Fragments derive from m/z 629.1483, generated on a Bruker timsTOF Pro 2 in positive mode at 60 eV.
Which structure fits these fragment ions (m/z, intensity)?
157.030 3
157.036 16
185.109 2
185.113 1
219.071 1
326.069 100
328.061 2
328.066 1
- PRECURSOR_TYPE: [2M+Na]+
- Deduce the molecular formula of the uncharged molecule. C13H13N5O2S
- What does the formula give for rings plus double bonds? 10
- What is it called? 2,5-dimethyl-N-{[1,2,4]triazolo[1,5-a]pyrimidin-2-yl}benzene-1-sulfonamide
- What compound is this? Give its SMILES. Cc1ccc(C)c(S(=O)(=O)Nc2nc3ncccn3n2)c1
